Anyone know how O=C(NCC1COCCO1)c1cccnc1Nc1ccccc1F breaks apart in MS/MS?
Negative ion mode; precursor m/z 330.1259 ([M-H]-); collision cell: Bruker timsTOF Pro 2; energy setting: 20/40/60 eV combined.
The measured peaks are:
91.030 (107, C5H3N2-), 117.046 (54, C7H5N2-), 141.046 (156, C9H5N2-), 167.062 (638, C11H7N2-), 210.067 (77, C12H8N3O-), 220.088 (61, C14H10N3-), 310.119 (999, C17H16N3O3-), 330.125 (571, C17H17FN3O3-)
Ion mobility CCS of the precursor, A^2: 178.5
